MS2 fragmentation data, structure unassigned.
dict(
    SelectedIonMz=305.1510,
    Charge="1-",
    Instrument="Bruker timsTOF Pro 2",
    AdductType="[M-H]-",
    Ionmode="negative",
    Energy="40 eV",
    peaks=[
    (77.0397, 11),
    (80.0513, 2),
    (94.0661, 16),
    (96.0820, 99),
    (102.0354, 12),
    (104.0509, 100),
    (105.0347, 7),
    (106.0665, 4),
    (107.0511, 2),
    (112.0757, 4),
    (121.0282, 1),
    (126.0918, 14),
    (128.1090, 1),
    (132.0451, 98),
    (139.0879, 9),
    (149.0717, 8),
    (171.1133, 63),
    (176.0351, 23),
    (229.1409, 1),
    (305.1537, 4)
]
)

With [M-H]- as the ion type, we get M = 305.1510 + 1.0073 = 306.1583.
formula_candidates=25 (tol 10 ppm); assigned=C16H22N2O4; error=+1.0 ppm; rdbe=7
Key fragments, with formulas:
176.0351 C9H6NO3-, loss of C7H15NO
171.1133 C8H15N2O2-, loss of C8H6O2
132.0451 C8H6NO-, loss of C8H15NO3
104.0509 C7H6N-, loss of C9H15NO4
96.0820 C6H10N-, loss of C10H11NO4
Substructures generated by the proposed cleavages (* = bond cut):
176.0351 *C(=O)NCc1cccc(C(=O)O)c1
171.1133 *NC(=O)N1CC(OC)CCC1C
104.0509 *NCc1cccc(*)c1
96.0820 *C1CCC(C)N(*)C1
Match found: C16H22N2O4 / COC1CCC(C)N(C(=O)NCc2cccc(C(=O)O)c2)C1
